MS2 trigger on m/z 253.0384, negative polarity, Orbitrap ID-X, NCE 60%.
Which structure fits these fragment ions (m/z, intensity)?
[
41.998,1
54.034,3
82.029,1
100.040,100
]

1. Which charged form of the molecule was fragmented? [M-H]-
2. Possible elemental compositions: C11H11ClN2O3 (-0.6 ppm), C7H9F3N4OS (+3.0 ppm), C10H3FN8 (-3.1 ppm); 12 CHNOPSFCl formulas within 5 ppm
3. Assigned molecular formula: C11H11ClN2O3
4. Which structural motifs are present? carboxylic acid; urea; benzene ring; aryl chloride
5. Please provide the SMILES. c1cc(NC(=O)NC2(C(=O)O)CC2)ccc1Cl
